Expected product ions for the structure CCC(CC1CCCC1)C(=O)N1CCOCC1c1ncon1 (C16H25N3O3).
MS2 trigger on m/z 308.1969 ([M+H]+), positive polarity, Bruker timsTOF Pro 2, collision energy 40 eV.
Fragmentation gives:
69.070  100; 83.085  86; 86.060  72; 125.132  8; 156.078  4
CCS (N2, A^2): 170.6
